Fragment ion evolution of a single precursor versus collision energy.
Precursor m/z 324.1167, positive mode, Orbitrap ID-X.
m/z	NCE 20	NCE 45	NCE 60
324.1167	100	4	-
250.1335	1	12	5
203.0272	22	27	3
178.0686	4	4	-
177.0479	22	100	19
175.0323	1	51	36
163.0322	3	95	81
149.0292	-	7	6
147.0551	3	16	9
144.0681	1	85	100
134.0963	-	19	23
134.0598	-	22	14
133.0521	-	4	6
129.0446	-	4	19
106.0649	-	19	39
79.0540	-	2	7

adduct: [M+H]+
fragments: 203.0272 C10H7N2OS+; 177.0479 C9H9N2S+; 175.0323 C9H7N2S+; 163.0322 C8H7N2S+; 134.0963 C9H12N+; 134.0598 C8H8NO+; 129.0446 C8H5N2+; 106.0649 C7H8N+
formula: C18H17N3OS
smiles: CCc1ccc(NC(=O)CSc2ncnc3ccccc23)cc1
